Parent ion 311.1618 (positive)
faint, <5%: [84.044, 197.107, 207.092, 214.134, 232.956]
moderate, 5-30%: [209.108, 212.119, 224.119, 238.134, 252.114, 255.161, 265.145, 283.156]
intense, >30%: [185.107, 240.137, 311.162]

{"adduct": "[M+H]+", "formula": "C16H18N6O", "smiles": "Cn1cc(-c2ccc(CCNC(=O)c3cn(C)nn3)cc2)cn1", "instrument": "Orbitrap ID-X", "collision_energy": "NCE 15%"}
